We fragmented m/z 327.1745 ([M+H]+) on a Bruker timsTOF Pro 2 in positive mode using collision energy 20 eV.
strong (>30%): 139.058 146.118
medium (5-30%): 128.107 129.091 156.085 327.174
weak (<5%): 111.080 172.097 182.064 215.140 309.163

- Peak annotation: 309.163 C16H25N2O2S+; 172.097 C8H14NO3+; 156.085 C8H14NS+; 146.118 C7H16NO2+; 139.058 C8H11S+; 129.091 C7H13O2+; 128.107 C7H14NO+
- Which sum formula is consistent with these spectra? C16H26N2O3S
- Report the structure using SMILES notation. O1CCC(CO)(CNC(=O)NC(C)Cc2ccc(C)s2)CC1
